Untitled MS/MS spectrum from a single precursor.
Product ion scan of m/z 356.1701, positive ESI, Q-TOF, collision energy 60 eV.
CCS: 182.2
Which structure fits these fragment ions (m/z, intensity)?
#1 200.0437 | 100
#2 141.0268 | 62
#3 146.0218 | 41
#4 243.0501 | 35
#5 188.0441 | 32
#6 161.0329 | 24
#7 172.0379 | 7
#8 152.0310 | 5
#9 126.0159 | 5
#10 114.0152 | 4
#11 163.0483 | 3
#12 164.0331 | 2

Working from [M+H]+: M = 356.1701 - 1.0073 = 355.1628 Da.
10 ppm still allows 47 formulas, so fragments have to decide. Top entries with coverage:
C13H21F4N5O2 -0.9 ppm, 98%
C12H22N9O2P -1.6 ppm, 100%
C16H20F3N5O +2.3 ppm, 100%
C18H21N5O3 -4.6 ppm, 99%
Same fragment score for C16H20F3N5O and C12H22N9O2P; reported formula C16H20F3N5O (error +2.3 ppm, RDBE 8).
Major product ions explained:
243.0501 C9H6F3N4O+, loss of C7H15N
200.0437 C8H5F3N3+, loss of C8H16N2O
188.0441 C7H5F3N3+, loss of C9H16N2O
Substructure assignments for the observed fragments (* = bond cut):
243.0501 *C(=O)NCc1nnc2ccc(C(F)(F)F)cn12
200.0437 *Cc1nnc2ccc(C(F)(F)F)cn12
188.0441 *c1nnc2ccc(C(F)(F)F)cn12
The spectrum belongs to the C16H20F3N5O compound CC(N(C)C(=O)NCc1nnc2ccc(C(F)(F)F)cn12)C1(C)CC1.
Exact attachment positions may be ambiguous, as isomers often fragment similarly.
